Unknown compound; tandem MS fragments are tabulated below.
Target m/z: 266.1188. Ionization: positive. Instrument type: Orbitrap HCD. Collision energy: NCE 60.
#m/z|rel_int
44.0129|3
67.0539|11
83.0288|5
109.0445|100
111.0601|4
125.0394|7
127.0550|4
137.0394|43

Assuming [M+H]+, what neutral mass results? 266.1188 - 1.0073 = 265.1115 Da.
At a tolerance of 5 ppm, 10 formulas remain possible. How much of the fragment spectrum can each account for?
C14H16FNO3 +0.4 ppm, 100%
C7H16FN7OS -2.2 ppm, 76%
C8H17FN5O2P +4.3 ppm, 76%
Alternative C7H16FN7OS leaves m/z 137.0394 unexplained; C14H16FNO3 annotates it as C8H6FO+.
On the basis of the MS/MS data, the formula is C14H16FNO3 (+0.4 ppm; 7 rings and double bonds).
Identify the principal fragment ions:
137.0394 C8H6FO+, loss of C6H11NO2
125.0394 C7H6FO+, loss of C7H11NO2
111.0601 C7H8F+, loss of C7H9NO3
109.0445 C7H6F+, loss of C7H11NO3; fluorobenzyl
67.0539 C5H7+, loss of C9H10FNO3
Rough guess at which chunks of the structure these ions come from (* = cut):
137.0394 *C(=O)c1cc(F)ccc1C
125.0394 *C(=O)c1cc(F)ccc1*
111.0601 *c1cc(F)ccc1C
109.0445 *c1cc(F)ccc1C
The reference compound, c1(C)ccc(F)cc1C(=O)NC1CCC(C(=O)O)C1, has the formula C14H16FNO3.
